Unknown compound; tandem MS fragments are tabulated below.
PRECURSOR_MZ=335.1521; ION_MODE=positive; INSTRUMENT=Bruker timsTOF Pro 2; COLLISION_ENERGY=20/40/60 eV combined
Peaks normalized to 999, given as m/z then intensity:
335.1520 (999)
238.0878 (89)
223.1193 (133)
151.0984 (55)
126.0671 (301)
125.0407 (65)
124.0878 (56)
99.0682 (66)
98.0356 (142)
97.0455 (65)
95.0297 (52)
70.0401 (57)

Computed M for [M+H]+: 335.1521 - 1.0073 = 334.1448
Searched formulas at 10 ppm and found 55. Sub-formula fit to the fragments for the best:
C9H19FN10OS +0.1 ppm, 100%
C16H19FN4O3 +2.1 ppm, 100%
C14H21F3N4S +2.8 ppm, 100%
C9H16F2N10O2 +6.7 ppm, 100%
While C16H19FN4O3 and C14H21F3N4S explain an equal share of the peaks, the assignment goes to C16H19FN4O3 (+2.1 ppm, RDBE 9).
Product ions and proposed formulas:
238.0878 C12H13FNO3+, loss of C4H7N3
223.1193 C10H15N4O2+, loss of C6H5FO
151.0984 C7H11N4+, loss of C9H9FO3
125.0407 C7H6FO+, loss of C9H14N4O2
97.0455 C6H6F+, loss of C10H14N4O3
95.0297 C6H4F+, loss of C10H16N4O3
70.0401 C2H4N3+, loss of C14H16FNO3
These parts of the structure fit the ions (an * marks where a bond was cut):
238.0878 *C1CN(C(=O)COc2ccccc2F)CCO1
223.1193 *CC(=O)N1CCOC(c2nncn2CC)C1
125.0407 *COc1ccccc1F
97.0455 *c1ccccc1F
Candidate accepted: CCn1cnnc1C1CN(C(=O)COc2ccccc2F)CCO1, C16H19FN4O3.
